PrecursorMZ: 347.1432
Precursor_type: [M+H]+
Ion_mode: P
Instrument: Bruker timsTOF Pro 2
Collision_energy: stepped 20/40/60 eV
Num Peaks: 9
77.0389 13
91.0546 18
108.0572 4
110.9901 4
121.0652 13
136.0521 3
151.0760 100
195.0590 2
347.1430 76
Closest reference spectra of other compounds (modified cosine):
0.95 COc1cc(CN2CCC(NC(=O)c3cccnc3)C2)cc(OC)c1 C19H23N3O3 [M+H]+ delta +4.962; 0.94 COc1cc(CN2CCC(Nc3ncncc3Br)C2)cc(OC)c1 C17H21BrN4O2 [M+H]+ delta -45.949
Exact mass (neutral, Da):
346.1351
Candidate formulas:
C18H22N2O3S (+2.3 ppm), C12H23N6O2PS (+5.3 ppm), C18H25ClF2S (+7.4 ppm), C15H23F5OS (-8.8 ppm); 78 CHNOPSFCl formulas within 10 ppm
Which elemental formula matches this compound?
C18H22N2O3S
Fragment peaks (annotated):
151.0760 C9H11O2+, 121.0652 C8H9O+, 110.9901 C5H3OS+, 108.0572 C7H8O+, 91.0546 C7H7+, 77.0389 C6H5+
Are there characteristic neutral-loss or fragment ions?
91.0546 = benzyl/tropylium; 77.0389 = phenyl
Anyone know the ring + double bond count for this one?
9
Top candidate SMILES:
s1cccc1C(=O)NC1CCN(Cc2cc(OC)cc(OC)c2)C1
